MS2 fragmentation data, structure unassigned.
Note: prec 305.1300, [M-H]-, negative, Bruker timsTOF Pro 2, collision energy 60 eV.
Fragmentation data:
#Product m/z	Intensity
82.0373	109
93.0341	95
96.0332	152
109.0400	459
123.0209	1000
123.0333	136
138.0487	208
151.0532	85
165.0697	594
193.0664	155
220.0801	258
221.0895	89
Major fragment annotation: 138.0487 C11H6-, 123.0209 C5H3N2O2-, 109.0400 C5H5N2O-. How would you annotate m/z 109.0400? C5H5N2O-. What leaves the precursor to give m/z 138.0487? C8H11N2O2. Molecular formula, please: C19H18N2O2. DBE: 12. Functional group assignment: amide; benzene ring. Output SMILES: Cc1noc(C)c1NC(=O)C1CC1c1cccc2ccccc12.
